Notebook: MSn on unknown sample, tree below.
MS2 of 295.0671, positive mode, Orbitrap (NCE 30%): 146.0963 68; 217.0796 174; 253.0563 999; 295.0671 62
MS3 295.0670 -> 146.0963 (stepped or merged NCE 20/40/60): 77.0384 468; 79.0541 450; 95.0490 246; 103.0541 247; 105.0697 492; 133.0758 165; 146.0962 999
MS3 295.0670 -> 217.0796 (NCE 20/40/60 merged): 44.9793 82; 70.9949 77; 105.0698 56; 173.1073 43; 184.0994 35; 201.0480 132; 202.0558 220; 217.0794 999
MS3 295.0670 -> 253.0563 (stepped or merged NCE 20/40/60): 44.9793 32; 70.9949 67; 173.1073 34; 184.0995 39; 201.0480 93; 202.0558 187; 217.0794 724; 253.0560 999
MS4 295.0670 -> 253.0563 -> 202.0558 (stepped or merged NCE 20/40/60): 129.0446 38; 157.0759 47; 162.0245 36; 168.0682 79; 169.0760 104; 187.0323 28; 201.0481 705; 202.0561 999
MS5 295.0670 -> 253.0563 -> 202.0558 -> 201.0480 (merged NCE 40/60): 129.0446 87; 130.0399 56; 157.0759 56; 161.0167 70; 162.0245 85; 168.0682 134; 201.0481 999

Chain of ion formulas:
C14H16ClN2OS+ -(C4H4ClNOS)-> C10H12N+
C14H16ClN2OS+ -(C2H3ClO)-> C12H13N2S+
C14H16ClN2OS+ -(C2H2O)-> C12H14ClN2S+ -(CH4Cl)-> C11H10N2S+ -(H)-> C11H9N2S+
Q: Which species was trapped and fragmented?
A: [M+H]+
Q: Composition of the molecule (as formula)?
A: C14H15ClN2OS
Q: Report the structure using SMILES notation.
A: CC(=O)N(c1ccc(C)c(C)c1)c1nc(CCl)cs1
